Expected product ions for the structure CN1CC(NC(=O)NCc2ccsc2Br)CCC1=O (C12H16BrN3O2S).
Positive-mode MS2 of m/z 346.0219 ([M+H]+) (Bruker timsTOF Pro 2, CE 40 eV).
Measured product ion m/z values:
174.922: 1.00 | 112.076: 0.21 | 129.103: 0.09 | 98.061: 0.07 | 155.082: 0.04 | 84.081: 0.03 | 96.003: 0.02
Ion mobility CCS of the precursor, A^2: 166.4
